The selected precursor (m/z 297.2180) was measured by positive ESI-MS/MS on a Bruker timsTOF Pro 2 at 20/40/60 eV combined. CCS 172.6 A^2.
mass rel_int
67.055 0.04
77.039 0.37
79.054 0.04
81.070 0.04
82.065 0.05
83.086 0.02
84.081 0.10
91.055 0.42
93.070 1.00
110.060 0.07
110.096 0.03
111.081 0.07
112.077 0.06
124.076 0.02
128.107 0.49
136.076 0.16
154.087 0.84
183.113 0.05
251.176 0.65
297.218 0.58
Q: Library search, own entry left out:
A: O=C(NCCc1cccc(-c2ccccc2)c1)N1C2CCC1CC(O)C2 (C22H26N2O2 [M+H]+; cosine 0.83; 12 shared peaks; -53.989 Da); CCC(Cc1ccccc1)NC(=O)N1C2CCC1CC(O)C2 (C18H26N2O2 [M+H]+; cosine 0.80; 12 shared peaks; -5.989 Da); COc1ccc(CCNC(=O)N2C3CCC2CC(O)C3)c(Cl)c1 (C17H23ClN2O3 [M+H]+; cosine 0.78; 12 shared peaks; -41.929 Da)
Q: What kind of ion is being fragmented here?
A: [M+H]+
Q: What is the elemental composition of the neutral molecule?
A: C16H28N2O3
Q: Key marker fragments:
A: 84.081 = tetrahydropyridinium (piperidine type)
Q: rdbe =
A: 4
Q: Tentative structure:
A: CCOC1CC(CCNC(=O)N2C3CCC2CC(O)C3)C1
